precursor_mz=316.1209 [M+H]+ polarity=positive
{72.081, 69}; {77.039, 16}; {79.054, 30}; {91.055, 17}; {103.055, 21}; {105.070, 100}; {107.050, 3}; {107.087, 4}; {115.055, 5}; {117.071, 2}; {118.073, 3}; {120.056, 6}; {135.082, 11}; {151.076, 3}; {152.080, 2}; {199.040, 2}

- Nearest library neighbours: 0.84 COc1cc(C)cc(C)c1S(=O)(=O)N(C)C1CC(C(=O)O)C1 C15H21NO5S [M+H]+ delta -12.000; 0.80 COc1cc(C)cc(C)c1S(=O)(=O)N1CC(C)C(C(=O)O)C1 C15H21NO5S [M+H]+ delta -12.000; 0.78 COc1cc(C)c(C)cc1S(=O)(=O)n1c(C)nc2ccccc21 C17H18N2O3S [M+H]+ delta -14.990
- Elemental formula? C14H21NO5S
- What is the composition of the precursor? C14H22NO5S+
- Major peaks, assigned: 105.070 C8H9+, 103.055 C8H7+, 91.055 C7H7+, 77.039 C6H5+, 72.081 C4H10N+
- Count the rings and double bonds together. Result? 5
- Contained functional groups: carboxylic acid; methoxy; sulfonamide; benzene ring
- Structure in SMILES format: CCN(C(C)C(=O)O)S(=O)(=O)c1cc(C)c(OC)c(C)c1
- Instrument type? Bruker timsTOF Pro 2
- Which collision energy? 40 eV
- Collision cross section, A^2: 166.9
